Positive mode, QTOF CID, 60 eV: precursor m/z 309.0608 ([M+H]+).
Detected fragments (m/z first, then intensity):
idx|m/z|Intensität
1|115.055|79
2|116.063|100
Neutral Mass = 308.0524
Precursor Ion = C14H18BrN2O+
Fragments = 116.063 C9H8+, 115.055 C9H7+
Formula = C14H17BrN2O
Rdbe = 7
Groups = amide; primary amine; benzene ring; pyrrolidine; aryl bromide
Name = (3R)-1-[1-(4-bromophenyl)cyclopropanecarbonyl]pyrrolidin-3-amine
Smiles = NC1CCN(C(=O)C2(c3ccc(Br)cc3)CC2)C1
